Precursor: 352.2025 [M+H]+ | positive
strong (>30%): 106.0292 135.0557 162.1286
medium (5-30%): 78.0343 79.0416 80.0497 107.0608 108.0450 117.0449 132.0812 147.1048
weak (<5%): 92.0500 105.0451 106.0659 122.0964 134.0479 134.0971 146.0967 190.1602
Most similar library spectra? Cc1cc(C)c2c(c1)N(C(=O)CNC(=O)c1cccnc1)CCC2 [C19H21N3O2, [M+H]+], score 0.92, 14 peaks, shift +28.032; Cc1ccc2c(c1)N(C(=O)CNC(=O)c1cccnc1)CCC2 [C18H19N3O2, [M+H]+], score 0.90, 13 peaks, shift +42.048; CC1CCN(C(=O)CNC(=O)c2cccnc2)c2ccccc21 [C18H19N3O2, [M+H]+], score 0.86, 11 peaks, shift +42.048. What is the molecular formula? C21H25N3O2. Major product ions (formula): 162.1286 C11H16N+, 147.1048 C10H13N+, 135.0557 C7H7N2O+, 108.0450 C6H6NO+, 107.0608 C6H7N2+, 106.0292 C6H4NO+, 79.0416 C5H5N+, 78.0343 C5H4N+. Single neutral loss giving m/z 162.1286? C10H10N2O2. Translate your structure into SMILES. CC(C)(C)c1ccc2c(c1)CCCN2C(=O)CNC(=O)c1cccnc1. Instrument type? Bruker timsTOF Pro 2. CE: 60 eV. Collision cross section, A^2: 207.0.
